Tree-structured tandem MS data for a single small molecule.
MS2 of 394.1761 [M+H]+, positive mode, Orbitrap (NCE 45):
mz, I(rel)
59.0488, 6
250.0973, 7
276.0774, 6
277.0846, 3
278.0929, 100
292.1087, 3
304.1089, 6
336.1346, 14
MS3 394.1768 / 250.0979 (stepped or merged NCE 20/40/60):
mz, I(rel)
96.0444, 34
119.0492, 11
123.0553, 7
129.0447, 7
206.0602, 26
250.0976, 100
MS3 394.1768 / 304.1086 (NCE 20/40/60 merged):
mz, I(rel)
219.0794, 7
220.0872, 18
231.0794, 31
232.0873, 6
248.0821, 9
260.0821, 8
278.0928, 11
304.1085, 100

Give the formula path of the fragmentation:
C22H24N3O4+, minus C7H12O3 gives C15H12N3O+
C22H24N3O4+, minus C4H10O2 gives C18H14N3O2+
Formula: C22H23N3O4
Class: Diazanaphthalenes / Benzodiazines
Smiles: c1(OCCOC)cc2c(Nc3cccc(C#C)c3)ncnc2cc1OCCOC
Name: Erlotinib
